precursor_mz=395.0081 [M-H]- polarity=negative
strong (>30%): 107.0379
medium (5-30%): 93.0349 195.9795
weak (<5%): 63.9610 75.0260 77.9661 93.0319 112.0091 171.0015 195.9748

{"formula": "C14H12ClF3N2O4S", "fragments": "93.0349 C6H5O-", "rdbe": "8", "smiles": "NS(=O)(=O)c1ccc(OCCn2cc(C(F)(F)F)cc(Cl)c2=O)cc1", "instrument": "Bruker timsTOF Pro 2", "collision_energy": "60 eV", "ccs": "189.5"}
